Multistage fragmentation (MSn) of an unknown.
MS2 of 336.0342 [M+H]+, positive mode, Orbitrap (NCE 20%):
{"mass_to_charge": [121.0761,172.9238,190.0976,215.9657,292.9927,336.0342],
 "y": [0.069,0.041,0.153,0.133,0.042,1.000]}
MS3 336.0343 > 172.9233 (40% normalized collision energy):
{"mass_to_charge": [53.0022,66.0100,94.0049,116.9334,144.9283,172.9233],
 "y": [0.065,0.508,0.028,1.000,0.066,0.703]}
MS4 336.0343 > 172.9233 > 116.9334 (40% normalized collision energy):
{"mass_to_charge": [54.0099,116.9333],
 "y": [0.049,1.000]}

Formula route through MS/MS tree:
C14H15BrN3O2+ -(C9H13N3)-> C5H2BrO2+ -(C2O2)-> C3H2Br+
Q: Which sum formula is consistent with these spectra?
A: C14H14BrN3O2
Q: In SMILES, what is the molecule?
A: O=C(c1ccc(Br)o1)N1CCN(c2ccccn2)CC1
Q: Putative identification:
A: 1-(5-bromo-2-furoyl)-4-(2-pyridinyl)piperazine
